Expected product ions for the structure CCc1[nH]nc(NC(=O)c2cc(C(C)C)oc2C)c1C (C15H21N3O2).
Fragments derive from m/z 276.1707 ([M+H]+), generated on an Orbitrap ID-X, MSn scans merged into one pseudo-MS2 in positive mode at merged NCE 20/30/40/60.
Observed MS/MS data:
masses = np.array([43.0178, 83.0490, 96.0555, 107.0854, 124.0504, 125.0959, 140.1068, 151.0753, 152.0818, 216.1132, 216.1495, 258.1600])
heights = np.array([45, 13, 16, 12, 100, 24, 17, 55, 51, 30, 34, 83])
label = ["", "C5H7O+", "C4H6N3+", "C8H11+", "C5H6N3O+", "C8H13O+", "C8H14NO+", "C9H11O2+", "C7H10N3O+", "C12H14N3O+", "C13H18N3+", "C15H20N3O+"]
